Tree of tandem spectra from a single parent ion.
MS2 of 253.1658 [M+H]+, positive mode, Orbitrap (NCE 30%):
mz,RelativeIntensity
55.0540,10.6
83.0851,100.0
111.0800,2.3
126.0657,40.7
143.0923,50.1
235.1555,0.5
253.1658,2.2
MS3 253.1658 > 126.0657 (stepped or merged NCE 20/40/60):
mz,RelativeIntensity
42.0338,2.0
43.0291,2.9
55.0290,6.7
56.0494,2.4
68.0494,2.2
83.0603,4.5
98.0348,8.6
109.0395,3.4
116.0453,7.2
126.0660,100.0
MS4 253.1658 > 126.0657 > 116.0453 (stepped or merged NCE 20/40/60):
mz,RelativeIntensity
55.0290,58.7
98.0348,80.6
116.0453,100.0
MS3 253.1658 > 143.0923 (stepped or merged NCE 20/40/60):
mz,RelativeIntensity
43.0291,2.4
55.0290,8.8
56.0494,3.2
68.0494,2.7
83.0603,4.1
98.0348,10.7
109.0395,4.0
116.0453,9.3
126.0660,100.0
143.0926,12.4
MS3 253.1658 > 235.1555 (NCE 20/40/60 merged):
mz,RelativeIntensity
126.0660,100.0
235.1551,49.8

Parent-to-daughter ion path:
C12H21N4O2+ -(C7H13NO)-> C5H8N3O+
C12H21N4O2+ -(C7H10O)-> C5H11N4O+
C12H21N4O2+ -(H2O)-> C12H19N4O+
formula	C12H20N4O2
smiles	O=C(NCCCc1n[nH]c(=O)[nH]1)C1CCCCC1
